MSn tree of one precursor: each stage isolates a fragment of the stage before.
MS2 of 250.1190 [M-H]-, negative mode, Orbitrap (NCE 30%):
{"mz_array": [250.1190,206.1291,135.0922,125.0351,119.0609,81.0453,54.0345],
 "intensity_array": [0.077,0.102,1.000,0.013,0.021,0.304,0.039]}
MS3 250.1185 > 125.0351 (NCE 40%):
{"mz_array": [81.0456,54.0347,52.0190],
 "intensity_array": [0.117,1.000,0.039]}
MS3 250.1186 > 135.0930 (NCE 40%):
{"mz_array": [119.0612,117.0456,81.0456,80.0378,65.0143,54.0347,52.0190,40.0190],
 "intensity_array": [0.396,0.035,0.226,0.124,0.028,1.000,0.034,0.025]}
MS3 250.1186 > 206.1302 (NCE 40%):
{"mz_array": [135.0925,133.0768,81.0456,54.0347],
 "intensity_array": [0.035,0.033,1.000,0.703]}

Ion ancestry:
C12H16N3O3- -(C4H5NO3)-> C8H11N2-
C12H16N3O3- -(CO2)-> C11H16N3O-
FORMULA	C12H17N3O3
SMILES	C1(c2ccnn2C)C(C(=O)O)CCC(=O)N1CC
